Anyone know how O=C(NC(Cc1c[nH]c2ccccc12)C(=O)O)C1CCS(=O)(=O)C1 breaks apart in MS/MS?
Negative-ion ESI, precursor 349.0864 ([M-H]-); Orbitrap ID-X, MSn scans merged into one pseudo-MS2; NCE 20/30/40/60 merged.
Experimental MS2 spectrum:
Tall (>30%) at m/z 41.9984 [CNO-] 63.9620 [O2S-] 98.0611 [C5H8NO-] 112.0768 [C6H10NO-] 156.0663 [C7H10NO3-] 203.0824 [C11H11N2O2-] 241.1346 [C15H17N2O-] 285.1239 [C16H17N2O3-] 349.0860 [C16H17N2O5S-].
Medium (5-30%) at m/z 116.0506 [C8H6N-] 154.0509 [C7H8NO3-] 283.1085 [C16H15N2O3-].
